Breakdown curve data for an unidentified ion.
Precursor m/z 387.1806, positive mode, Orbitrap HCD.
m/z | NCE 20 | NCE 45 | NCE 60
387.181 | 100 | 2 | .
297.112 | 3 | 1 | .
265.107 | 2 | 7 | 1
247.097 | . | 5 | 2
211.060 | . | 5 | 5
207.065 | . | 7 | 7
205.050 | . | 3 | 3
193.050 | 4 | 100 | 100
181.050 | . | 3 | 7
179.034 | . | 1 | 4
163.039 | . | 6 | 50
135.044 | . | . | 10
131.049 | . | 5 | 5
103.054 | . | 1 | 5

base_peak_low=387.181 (C22H27O6+); base_peak_high=193.050 (C10H9O4+)
{"adduct": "[M+H]+", "fragments": "193.050 C10H9O4+; 163.039 C9H7O3+; 135.044 C8H7O2+", "formula": "C22H26O6", "smiles": "COc1cc(OC)c2c(c1CC(O)C(C)(C)O)OC(c1ccccc1)CC2=O"}
